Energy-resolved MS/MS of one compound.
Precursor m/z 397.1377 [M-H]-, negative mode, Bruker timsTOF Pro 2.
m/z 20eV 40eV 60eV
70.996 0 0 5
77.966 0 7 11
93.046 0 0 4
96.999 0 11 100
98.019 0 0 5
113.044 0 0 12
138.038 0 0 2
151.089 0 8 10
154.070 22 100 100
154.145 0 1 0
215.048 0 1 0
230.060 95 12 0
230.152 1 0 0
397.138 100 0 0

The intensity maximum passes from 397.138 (C17H25N4O3S2-) at low energy to 96.999 (C4H3NS-) at high energy.
Formula	C17H26N4O3S2
Smiles	CC(C)(C)c1csc(CCNS(=O)(=O)c2cnn(C3CCOCC3)c2)n1
